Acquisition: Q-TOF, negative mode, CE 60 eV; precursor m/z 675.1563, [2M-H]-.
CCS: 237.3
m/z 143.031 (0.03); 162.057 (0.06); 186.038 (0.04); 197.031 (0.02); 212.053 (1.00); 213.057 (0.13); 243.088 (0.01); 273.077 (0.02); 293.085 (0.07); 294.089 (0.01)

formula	C14H12F2N4O4
precursor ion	C28H23F4N8O8-
smiles	n1ncn2c1CN(C(=O)c1cccc(OC(F)F)c1)C(C(=O)O)C2
name	7-[3-(difluoromethoxy)benzoyl]-5H,6H,7H,8H-[1,2,4]triazolo[4,3-a]pyrazine-6-carboxylic acid
